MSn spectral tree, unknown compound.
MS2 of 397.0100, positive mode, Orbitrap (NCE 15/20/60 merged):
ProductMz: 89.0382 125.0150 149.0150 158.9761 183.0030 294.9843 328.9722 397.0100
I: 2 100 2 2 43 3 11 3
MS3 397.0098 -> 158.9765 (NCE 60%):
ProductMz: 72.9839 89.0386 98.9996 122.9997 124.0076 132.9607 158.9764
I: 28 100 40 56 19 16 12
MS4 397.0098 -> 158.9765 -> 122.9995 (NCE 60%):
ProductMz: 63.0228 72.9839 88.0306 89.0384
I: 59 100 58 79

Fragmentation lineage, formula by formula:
C18H16Cl3N2S+ -(C11H11ClN2S)-> C7H5Cl2+ -(ClH)-> C7H4Cl+
1. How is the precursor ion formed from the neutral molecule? [M+H]+
2. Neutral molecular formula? C18H15Cl3N2S
3. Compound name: sulconazole
4. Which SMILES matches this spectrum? Clc1ccc(CSC(Cn2ccnc2)c2ccc(Cl)cc2Cl)cc1
